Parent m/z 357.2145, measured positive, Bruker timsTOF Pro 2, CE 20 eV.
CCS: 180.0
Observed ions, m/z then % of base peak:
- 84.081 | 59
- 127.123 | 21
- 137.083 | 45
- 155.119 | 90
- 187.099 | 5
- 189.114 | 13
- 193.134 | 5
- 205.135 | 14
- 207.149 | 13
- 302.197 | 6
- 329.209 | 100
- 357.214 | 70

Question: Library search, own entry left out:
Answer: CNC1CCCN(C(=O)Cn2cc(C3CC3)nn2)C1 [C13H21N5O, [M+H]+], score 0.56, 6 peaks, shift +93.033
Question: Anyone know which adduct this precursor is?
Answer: [M+H]+
Question: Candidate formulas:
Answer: C17H24N8O (-0.2 ppm), C21H31ClF2 (-2.8 ppm), C11H29ClN8O3 (+5.9 ppm), C15H32O9 (+7.3 ppm), C13H30ClFN6O2 (-8.6 ppm); 37 CHNOPSFCl formulas within 10 ppm
Question: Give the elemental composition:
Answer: C17H24N8O
Question: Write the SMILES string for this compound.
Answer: CN1CCCC(N2CC3CN(c4nccn5nnnc45)CC3(C)C2)C1=O
